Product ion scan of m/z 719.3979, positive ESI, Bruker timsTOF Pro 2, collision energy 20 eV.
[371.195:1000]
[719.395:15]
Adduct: [2M+Na]+
Formula: C19H28N2O4
Precursor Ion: C38H56N4NaO8+
Fragments: 371.195 C19H28N2NaO4+
Rdbe: 7
